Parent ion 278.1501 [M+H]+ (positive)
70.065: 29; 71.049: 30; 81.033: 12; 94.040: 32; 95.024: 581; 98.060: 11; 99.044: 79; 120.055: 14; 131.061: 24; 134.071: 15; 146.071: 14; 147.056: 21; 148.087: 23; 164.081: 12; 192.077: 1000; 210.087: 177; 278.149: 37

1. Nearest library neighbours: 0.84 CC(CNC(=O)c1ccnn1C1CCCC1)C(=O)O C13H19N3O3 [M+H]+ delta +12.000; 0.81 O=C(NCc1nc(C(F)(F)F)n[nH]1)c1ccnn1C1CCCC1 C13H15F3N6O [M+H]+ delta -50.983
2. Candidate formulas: C14H19N3O3 (+0.7 ppm), C8H20N7O2P (+4.4 ppm), C9H19F4N3O2 (+5.4 ppm), C14H19F4N (-9.2 ppm), C12H18F3N3O (+9.5 ppm); 12 CHNOPSFCl formulas within 10 ppm
3. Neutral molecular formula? C14H19N3O3
4. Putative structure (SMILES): O=C(NC1CC(C(=O)O)C1)c1ccnn1C1CCCC1
5. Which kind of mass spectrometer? Bruker timsTOF Pro 2
6. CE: 20/40/60 eV combined
7. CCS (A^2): 167.2
